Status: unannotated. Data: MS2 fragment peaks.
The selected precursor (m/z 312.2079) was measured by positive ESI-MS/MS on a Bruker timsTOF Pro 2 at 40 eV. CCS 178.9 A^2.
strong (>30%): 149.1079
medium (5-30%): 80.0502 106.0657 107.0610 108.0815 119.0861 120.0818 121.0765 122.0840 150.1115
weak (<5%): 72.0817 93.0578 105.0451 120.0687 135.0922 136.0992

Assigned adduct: [M+H]+. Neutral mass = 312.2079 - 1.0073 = 311.2006 Da.
Elemental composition C19H25N3O (+2.8 ppm, RDBE 9), picked from 15 formulas within 10 ppm.
Assigned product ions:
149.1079 C9H13N2+, loss of C10H13NO
122.0840 C7H10N2+, loss of C12H16NO
121.0765 C7H9N2+, loss of C12H17NO
108.0815 C7H10N+, loss of C12H16N2O
107.0610 C6H7N2+, loss of C13H19NO
106.0657 C7H8N+, loss of C12H18N2O
80.0502 C5H6N+, loss of C14H20N2O
Proposed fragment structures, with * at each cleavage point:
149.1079 *N(C)C(CC)c1ccncc1
122.0840 *C(c1ccncc1)N(*)C
121.0765 *C(c1ccncc1)N(*)C
108.0815 *CC(*)c1ccncc1
Result: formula C19H25N3O, SMILES CCC(c1ccncc1)N(C)C(=O)NCCc1cccc(C)c1
